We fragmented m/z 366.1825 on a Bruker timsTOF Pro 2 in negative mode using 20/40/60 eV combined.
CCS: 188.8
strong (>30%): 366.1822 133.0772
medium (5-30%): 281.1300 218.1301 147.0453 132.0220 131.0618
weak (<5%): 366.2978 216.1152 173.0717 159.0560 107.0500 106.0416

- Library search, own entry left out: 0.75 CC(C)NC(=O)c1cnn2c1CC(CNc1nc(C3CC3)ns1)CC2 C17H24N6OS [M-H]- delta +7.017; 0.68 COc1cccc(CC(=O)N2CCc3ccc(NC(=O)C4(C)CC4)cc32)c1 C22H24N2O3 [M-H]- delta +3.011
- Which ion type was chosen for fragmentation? [M-H]-
- Identify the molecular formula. C21H25N3O3
- Product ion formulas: 281.1300 C17H17N2O2-, 218.1301 C12H16N3O-, 216.1152 C12H14N3O-, 147.0453 C9H7O2-, 133.0772 C8H9N2-, 131.0618 C8H7N2-
- Enter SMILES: COc1cccc(CC(=O)N2CCc3ccc(NC(=O)CC(C)N)cc32)c1
